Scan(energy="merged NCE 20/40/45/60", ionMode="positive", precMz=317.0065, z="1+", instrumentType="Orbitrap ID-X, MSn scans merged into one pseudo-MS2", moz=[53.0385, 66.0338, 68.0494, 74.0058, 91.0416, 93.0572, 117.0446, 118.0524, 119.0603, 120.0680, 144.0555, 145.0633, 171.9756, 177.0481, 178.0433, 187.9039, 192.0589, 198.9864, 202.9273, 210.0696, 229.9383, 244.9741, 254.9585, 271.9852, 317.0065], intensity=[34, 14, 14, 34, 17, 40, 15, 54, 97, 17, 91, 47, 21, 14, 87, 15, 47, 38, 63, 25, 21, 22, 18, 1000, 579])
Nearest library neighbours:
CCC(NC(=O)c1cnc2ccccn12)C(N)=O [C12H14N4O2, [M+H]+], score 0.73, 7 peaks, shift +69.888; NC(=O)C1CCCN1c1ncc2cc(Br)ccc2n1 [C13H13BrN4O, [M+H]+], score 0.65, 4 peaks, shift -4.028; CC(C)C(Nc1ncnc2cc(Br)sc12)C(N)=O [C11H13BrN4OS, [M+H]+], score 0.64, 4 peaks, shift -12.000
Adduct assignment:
[M+H]+
Molecular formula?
C10H13BrN4OS
2D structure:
CSc1ncc(Br)c(N2CCCC2C(N)=O)n1
